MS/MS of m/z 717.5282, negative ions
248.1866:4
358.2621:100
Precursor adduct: [2M-H]-. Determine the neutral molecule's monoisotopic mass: 359.2685. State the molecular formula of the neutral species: C20H33N5O. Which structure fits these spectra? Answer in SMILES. n1c(CN2C3CCCC2CN(C(=O)CCC2(C)CC2)C3)n[nH]c1C(C)C. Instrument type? Bruker timsTOF Pro 2. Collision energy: 40 eV. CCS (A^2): 278.4.
